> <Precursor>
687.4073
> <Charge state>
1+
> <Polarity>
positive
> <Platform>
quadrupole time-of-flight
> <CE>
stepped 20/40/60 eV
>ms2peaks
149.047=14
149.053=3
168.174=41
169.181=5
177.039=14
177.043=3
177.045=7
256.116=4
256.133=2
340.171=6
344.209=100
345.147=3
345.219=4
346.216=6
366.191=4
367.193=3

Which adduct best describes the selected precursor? [2M+H]+. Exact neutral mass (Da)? 343.2008. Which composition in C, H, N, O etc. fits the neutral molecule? C18H25N5O2. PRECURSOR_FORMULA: C36H51N10O4+. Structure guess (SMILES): O=C(Cn1ncn2nccc2c1=O)N1CCCC2(CCCCCC2)C1. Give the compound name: 5-(2-{2-azaspiro[5.6]dodecan-2-yl}-2-oxoethyl)-4H,5H-pyrazolo[1,5-d][1,2,4]triazin-4-one.
